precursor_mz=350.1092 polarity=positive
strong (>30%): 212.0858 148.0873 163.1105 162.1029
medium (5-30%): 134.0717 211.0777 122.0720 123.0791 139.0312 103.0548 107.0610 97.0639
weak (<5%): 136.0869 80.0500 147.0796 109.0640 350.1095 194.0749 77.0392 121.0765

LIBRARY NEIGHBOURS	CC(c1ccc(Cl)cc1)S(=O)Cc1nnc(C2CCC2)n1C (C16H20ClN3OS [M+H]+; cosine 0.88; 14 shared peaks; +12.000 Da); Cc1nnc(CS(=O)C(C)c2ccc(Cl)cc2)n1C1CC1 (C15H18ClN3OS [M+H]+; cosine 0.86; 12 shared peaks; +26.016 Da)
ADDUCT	[M+H]+
FORMULA	C17H20ClN3OS
NAME	3-{[1-(4-chlorophenyl)ethanesulfinyl]methyl}-4,5-dicyclopropyl-4H-1,2,4-triazole
SMILES	CC(c1ccc(Cl)cc1)S(=O)Cc1nnc(C2CC2)n1C1CC1
INSTRUMENT	Bruker timsTOF Pro 2
COLLISION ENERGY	stepped 20/40/60 eV
CCS	176.6
